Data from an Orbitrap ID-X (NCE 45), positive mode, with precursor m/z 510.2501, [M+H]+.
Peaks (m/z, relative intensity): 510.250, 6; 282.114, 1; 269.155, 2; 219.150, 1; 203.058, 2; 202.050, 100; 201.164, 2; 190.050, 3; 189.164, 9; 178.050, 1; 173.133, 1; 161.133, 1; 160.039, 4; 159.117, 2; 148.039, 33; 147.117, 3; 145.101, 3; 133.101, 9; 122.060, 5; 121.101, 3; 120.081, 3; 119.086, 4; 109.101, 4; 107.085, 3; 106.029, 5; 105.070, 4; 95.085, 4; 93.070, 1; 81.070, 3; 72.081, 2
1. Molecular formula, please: C29H35NO7
2. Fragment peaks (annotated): 202.050 C11H8NO3+, 189.164 C14H21+, 160.039 C9H6NO2+, 133.101 C10H13+, 95.085 C7H11+
3. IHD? 13
4. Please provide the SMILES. CC(=O)OCC1(C)C(OC(C)=O)CCC2(C)C3Cc4c(cc(-c5cccnc5)oc4=O)OC3(C)CCC12
5. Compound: Pyripyropene O
6. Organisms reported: Aspergillus fumigatus
